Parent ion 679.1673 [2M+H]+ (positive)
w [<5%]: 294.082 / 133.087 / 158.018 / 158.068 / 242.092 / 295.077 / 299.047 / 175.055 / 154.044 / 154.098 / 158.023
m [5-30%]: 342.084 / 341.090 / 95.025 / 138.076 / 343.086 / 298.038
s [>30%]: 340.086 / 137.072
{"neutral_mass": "339.0786", "formula": "C15H15ClFN3O3", "groups": "carboxylic acid; amide; benzene ring; pyrazole; aryl fluoride; aryl chloride", "smiles": "CCCn1cc(C(=O)NC(C(=O)O)c2ccc(Cl)c(F)c2)cn1", "name": "2-(4-chloro-3-fluorophenyl)-2-[(1-propyl-1H-pyrazol-4-yl)formamido]acetic acid", "instrument": "Bruker timsTOF Pro 2", "collision_energy": "20/40/60 eV combined", "ccs": "254.1"}
